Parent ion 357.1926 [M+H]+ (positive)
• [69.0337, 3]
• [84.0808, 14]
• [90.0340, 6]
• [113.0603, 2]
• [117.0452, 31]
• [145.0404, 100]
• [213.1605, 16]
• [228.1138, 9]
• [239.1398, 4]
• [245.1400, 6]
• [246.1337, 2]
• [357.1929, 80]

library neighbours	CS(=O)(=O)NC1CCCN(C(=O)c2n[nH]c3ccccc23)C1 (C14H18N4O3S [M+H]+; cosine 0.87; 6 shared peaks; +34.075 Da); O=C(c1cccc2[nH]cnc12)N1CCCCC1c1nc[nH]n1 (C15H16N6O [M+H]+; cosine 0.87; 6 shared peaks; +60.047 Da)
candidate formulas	C19H24N4O3 (+1.4 ppm), C15H29FO8 (+1.9 ppm), C11H28N6O5S (+3.2 ppm), C19H29FO3S (+8.9 ppm); 52 CHNOPSFCl formulas within 10 ppm
formula	C19H24N4O3
rdbe	10
smiles	CC1(NC(=O)CC2CCOC2)CCN(C(=O)c2cc3cccnc3[nH]2)C1
instrument	Bruker timsTOF Pro 2
collision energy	20/40/60 eV combined
ccs	181.2
